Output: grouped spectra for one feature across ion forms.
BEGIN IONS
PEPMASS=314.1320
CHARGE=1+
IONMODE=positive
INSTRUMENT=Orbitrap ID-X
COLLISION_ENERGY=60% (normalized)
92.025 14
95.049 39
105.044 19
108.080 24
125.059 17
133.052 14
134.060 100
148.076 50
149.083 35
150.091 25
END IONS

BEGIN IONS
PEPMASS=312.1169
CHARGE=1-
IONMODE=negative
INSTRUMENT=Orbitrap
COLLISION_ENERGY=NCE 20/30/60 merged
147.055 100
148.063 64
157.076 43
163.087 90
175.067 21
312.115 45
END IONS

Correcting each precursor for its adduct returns 313.1247 from 314.1320 as [M+H]+; 313.1242 from 312.1169 as [M-H]-.
FORMULA	C17H19N3OS
FRAGMENTS	from the [M+H]+ precursor, 150.091 C9H12NO+; 149.083 C9H11NO+; 148.076 C9H10NO+; 134.060 C8H8NO+; 95.049 C6H7O+
SMILES	COc1ccc(C(C)=NNC(=S)Nc2cccc(C)c2)cc1
